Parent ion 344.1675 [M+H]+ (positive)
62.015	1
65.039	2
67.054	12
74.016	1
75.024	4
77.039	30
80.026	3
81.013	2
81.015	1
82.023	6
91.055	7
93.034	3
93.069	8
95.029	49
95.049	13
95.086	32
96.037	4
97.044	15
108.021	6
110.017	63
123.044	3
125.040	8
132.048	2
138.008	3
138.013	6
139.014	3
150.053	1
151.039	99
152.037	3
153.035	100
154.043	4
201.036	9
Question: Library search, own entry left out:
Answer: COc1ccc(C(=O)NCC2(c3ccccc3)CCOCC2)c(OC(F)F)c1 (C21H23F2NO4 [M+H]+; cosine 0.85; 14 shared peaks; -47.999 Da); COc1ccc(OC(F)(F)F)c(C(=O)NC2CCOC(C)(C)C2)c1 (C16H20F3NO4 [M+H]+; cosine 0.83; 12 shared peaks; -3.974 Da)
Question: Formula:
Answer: C17H23F2NO4
Question: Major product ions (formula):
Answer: 151.039 C8H7O3+; 95.086 C7H11+; 95.049 C6H7O+; 77.039 C6H5+; 67.054 C5H7+
Question: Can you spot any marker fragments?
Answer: 77.039 = phenyl
Question: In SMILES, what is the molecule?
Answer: COc1ccc(C(=O)NCC2(OC)CCCCC2)c(OC(F)F)c1
Question: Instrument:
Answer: Bruker timsTOF Pro 2
Question: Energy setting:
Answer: 60 eV
Question: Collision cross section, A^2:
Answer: 176.0
